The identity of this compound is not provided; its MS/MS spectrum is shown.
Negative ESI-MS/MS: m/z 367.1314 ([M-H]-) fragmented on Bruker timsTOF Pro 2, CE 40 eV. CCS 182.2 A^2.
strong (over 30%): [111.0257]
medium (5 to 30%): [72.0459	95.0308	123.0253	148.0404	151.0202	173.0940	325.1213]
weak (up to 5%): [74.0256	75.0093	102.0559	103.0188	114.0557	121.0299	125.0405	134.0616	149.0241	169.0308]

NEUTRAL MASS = 368.1384
PRECURSOR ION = C17H20FN2O6-
FRAGMENTS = 173.0940 C7H13N2O3-, 151.0202 C8H4FO2-, 111.0257 C6H4FO-
DIAGNOSTIC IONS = 74.0256 = glycinate
FORMULA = C17H21FN2O6
RDBE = 8
GROUPS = carboxylic acid; amide; benzene ring; morpholine; aryl fluoride
SMILES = CC(=O)N(CC(=O)O)CC1CN(C(=O)COc2ccccc2F)CCO1
